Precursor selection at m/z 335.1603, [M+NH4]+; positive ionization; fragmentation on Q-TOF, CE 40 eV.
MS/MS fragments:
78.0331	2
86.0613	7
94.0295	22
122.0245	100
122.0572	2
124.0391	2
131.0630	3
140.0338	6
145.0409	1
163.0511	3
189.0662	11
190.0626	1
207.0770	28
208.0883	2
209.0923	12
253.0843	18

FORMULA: C17H19NO5
SMILES: CCc1oc(C(=O)Nc2cc(COC)cc(C(=O)O)c2)cc1C
